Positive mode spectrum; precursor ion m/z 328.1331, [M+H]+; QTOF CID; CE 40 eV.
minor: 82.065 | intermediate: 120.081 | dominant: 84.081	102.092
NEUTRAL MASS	327.1253
FORMULA	C14H21N3O4S
PRECURSOR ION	C14H22N3O4S+
FRAGMENTS	102.092 C5H12NO+, 84.081 C5H10N+
SMILES	CNS(=O)(=O)c1ccc(CNC(=O)N(CCO)C2CC2)cc1
NAME	3-cyclopropyl-3-(2-hydroxyethyl)-1-{[4-(methylsulfamoyl)phenyl]methyl}urea
